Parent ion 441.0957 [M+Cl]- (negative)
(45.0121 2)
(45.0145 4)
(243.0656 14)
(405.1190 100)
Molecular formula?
C20H22O9
Any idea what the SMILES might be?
C1(CO)OC(Oc2c(O)cc(O)cc2C=Cc2ccc(O)cc2)C(O)C(O)C1O
Instrument:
Orbitrap ID-X
CE:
NCE 15
